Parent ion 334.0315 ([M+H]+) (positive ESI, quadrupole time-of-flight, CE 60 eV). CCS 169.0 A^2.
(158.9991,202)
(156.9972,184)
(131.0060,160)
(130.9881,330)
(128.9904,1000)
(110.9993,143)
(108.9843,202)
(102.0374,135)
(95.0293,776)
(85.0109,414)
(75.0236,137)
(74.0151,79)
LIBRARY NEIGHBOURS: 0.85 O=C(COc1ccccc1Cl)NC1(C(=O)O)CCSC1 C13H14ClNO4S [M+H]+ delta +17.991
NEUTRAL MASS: 333.0238
FORMULA: C13H13ClFNO4S
PRECURSOR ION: C13H14ClFNO4S+
FRAGMENTS: 131.0060 C6H5ClF+; 128.9904 C6H3ClF+; 110.9993 C6H4Cl+; 108.9843 C6H2Cl+; 102.0374 C4H8NS+; 95.0293 C6H4F+; 85.0109 C4H5S+; 74.0151 C6H2+
SMILES: O=C(COc1ccc(F)cc1Cl)NC1(C(=O)O)CCSC1
